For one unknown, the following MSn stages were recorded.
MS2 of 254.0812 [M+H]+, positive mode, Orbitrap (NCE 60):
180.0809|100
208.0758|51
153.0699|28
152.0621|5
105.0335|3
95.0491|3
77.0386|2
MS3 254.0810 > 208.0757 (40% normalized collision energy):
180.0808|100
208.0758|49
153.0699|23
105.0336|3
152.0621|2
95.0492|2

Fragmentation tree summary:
C15H12NO3+ -(CH2O2)-> C14H10NO+
Question: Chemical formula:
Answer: C15H11NO3
Question: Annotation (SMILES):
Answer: O=C(O)Cc1cccc2oc(-c3ccccc3)nc12
